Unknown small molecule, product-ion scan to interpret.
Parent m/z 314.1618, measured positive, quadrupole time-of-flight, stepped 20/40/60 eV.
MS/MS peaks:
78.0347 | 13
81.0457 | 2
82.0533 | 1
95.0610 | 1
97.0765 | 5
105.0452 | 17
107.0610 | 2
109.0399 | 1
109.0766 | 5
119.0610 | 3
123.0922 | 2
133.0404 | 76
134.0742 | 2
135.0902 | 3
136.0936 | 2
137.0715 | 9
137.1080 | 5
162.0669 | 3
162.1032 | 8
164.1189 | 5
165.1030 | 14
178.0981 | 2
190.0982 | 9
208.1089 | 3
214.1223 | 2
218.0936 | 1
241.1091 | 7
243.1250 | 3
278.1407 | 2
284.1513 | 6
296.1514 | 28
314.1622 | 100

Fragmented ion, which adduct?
[M+H]+
Deduce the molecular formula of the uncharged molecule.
C16H19N5O2
Propose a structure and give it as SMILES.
c1(C#N)cc(C(=O)NC2CCOC2c2nccn2CC)n(C)c1
Give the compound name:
4-cyano-N-[(2S,3S)-2-(1-ethyl-1H-imidazol-2-yl)oxolan-3-yl]-1-methyl-1H-pyrrole-2-carboxamide
